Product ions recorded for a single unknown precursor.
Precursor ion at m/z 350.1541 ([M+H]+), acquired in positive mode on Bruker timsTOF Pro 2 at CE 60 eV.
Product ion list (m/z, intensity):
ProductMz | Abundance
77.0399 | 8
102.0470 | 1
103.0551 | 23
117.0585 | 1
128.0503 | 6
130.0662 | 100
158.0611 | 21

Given [M+H]+, one obtains M = 350.1541 - 1.0073 = 349.1468 Da.
Elemental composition C17H23N3O3S (+2.3 ppm, RDBE 8), picked from 60 formulas within 10 ppm.
Going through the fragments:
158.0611 C10H8NO+, loss of C7H16N2O2S
130.0662 C9H8N+, loss of C8H16N2O3S
128.0503 C9H6N+, loss of C8H18N2O3S
77.0399 C6H5+, loss of C11H19N3O3S; phenyl
Matched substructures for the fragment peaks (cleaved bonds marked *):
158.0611 *C(=O)c1cccc2c1ccn2C
130.0662 *c1cccc2c1ccn2C
128.0503 *c1cccc2c1ccn2C
These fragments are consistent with N-[(1-methanesulfonylpiperidin-4-yl)methyl]-1-methyl-1H-indole-4-carboxamide, C17H23N3O3S (Cn1ccc2c(C(=O)NCC3CCN(S(C)(=O)=O)CC3)cccc21).
